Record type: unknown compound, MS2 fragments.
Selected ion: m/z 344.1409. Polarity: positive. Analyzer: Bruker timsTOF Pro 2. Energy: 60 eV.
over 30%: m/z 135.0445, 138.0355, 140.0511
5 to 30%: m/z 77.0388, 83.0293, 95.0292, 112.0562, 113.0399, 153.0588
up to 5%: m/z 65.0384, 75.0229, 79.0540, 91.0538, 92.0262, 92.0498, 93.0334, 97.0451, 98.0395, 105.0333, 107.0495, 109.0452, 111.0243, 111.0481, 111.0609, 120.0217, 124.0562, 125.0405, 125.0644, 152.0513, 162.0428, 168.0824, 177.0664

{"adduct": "[M+H]+", "neutral_mass": "343.1332", "formula": "C18H18FN3O3", "rdbe": "11", "smiles": "CCOc1cc(F)ccc1NCc1nnc(-c2ccccc2OC)o1"}
